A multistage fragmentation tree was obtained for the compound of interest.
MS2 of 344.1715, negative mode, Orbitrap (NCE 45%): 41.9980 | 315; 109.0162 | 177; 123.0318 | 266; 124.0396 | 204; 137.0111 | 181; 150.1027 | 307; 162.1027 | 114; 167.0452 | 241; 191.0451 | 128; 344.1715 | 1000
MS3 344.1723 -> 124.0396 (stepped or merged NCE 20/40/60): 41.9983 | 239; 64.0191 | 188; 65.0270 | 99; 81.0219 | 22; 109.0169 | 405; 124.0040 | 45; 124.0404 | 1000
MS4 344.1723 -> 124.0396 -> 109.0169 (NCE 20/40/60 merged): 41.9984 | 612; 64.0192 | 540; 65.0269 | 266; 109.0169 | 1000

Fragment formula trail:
C17H22N5O3- -(C11H16N4O)-> C6H6NO2- -(CH3)-> C5H3NO2-
{"adduct": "[M-H]-", "formula": "C17H23N5O3", "name": "3-[4-(5-ETHYL-4H-1,2,4-TRIAZOL-3-YL)PIPERIDINE-1-CARBONYL]-2,6-DIMETHOXYPYRIDINE", "smiles": "CCc1nc(C2CCN(C(=O)c3ccc(OC)nc3OC)CC2)n[nH]1"}
